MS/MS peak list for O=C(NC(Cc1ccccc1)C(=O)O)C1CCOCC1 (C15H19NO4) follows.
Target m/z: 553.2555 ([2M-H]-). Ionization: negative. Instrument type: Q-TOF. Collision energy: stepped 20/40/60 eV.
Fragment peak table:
276.125:100[C15H18NO4-] 164.071:8[C9H10NO2-] 128.071:4[C6H10NO2-] 140.072:3[C7H10NO2-] 147.045:3[C9H7O2-]
